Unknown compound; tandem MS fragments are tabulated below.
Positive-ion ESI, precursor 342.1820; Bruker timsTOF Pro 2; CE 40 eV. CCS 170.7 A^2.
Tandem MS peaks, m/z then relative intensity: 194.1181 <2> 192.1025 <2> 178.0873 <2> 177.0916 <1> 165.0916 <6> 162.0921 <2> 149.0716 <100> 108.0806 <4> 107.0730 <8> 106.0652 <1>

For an [M+H]+ ion, the uncharged species has mass 342.1820 - 1.0073 = 341.1747 Da.
Filtering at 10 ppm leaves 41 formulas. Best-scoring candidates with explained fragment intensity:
C12H23N9OS +0.3 ppm, 100%
C16H24FN3O4 -1.1 ppm, 100%
C19H23N3O3 +2.3 ppm, 100%
C14H24ClN7O +4.8 ppm, 100%
Result: C19H23N3O3 (+2.3 ppm, RDBE 10). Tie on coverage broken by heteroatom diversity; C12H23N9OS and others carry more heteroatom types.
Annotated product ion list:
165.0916 C10H13O2+, loss of C9H11N3O
149.0716 C8H9N2O+, loss of C11H15NO2
108.0806 C7H10N+, loss of C12H14N2O3
107.0730 C7H9N+, loss of C12H15N2O3
Putative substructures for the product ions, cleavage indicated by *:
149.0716 *C(=O)NCc1ccc(C)nc1
108.0806 *Cc1ccc(C)nc1
107.0730 *Cc1ccc(C)nc1
It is 6,7-dimethoxy-N-[(6-methylpyridin-3-yl)methyl]-1,2,3,4-tetrahydroisoquinoline-2-carboxamide, C19H23N3O3; SMILES string COc1cc2c(cc1OC)CN(C(=O)NCc1ccc(C)nc1)CC2.
